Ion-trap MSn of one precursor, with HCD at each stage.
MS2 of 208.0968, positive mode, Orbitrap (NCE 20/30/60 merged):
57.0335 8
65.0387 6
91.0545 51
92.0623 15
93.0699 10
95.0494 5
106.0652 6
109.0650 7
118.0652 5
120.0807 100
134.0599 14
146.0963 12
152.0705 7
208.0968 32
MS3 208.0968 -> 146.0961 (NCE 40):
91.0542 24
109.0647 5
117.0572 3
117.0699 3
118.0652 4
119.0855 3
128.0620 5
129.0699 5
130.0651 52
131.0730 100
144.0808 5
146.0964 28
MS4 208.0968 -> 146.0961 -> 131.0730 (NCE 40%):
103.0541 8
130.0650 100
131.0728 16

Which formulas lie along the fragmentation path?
C11H14NO3+ -(CH2O3)-> C10H12N+ -(CH3)-> C9H9N+
Precursor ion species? [M+H]+. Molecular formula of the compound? C11H13NO3. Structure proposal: Cc1cccc(N2CC(CO)OC2=O)c1. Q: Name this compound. Toloxatone.
